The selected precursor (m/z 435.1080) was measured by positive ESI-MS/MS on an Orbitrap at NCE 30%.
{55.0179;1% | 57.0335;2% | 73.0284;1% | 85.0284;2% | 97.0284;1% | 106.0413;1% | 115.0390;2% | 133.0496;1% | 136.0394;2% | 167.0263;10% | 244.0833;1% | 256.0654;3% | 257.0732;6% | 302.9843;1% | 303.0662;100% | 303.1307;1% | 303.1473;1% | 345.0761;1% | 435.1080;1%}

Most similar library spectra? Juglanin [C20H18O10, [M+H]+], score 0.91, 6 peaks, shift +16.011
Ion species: [M+H]+
Assigned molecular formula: C17H18N6O6S
What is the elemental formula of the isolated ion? C17H19N6O6S+
Fragmentation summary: 303.0662 C12H11N6O2S+, 256.0654 C12H10N5S+
Translate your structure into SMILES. Nc1nc(SCc2ccc([N+](=O)[O-])cc2)c2ncn(C3OC(CO)C(O)C3O)c2n1
Identified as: NBTGR
